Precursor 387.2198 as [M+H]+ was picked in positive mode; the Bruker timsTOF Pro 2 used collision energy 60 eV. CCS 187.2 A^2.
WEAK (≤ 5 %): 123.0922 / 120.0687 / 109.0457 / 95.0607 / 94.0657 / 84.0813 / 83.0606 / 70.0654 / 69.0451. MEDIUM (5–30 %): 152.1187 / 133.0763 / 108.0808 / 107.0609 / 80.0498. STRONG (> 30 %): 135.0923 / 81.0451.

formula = C21H27FN4O2
smiles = O=C(NCC1(c2ccc(F)cc2)CCOCC1)N1CCCCC1c1cc[nH]n1
